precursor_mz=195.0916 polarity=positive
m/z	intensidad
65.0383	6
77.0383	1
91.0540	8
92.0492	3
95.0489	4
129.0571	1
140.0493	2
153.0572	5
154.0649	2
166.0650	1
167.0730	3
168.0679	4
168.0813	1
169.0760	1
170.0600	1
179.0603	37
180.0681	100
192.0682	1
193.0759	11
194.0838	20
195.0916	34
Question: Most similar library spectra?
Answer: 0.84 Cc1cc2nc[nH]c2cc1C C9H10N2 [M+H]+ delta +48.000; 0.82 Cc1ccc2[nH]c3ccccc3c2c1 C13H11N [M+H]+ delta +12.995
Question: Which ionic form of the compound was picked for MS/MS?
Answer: [M]+
Question: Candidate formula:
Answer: C13H11N2+
Question: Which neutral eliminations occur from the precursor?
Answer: CH3 (a methyl radical) to 180.0681
Question: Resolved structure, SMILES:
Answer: C[n+]1c2ccccc2nc2ccccc21
Question: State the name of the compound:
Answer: 5-methylphenazin-5-ium
Question: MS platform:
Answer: Orbitrap ID-X
Question: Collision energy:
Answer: NCE 60
